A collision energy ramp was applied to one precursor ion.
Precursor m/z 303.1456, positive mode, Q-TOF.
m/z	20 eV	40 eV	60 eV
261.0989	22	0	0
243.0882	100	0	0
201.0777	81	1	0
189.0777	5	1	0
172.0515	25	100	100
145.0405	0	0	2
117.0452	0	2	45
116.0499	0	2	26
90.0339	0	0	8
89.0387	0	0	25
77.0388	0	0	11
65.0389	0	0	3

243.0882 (C12H11N4O2+) dominates at low energy and 172.0515 (C9H6N3O+) at high energy.
1. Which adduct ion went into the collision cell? [M+H]+
2. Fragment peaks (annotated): 261.0989 C12H13N4O3+; 243.0882 C12H11N4O2+; 201.0777 C10H9N4O+; 172.0515 C9H6N3O+; 77.0388 C6H5+
3. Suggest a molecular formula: C15H18N4O3
4. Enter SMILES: CC(C)OC(=O)CCNC(=O)c1cnn(-c2ccccc2)n1
